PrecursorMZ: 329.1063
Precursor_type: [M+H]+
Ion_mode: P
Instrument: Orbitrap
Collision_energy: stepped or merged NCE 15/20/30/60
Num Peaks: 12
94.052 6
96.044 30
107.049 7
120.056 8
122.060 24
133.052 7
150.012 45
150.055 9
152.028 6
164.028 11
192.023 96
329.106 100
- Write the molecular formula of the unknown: C16H16N4O2S
- Putative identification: N-(4-ethoxyphenyl)-2-([1,2,4]triazolo[4,3-a]pyridin-3-ylsulfanyl)acetamide
- Write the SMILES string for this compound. CCOc1ccc(NC(=O)CSc2nnc3ccccn23)cc1
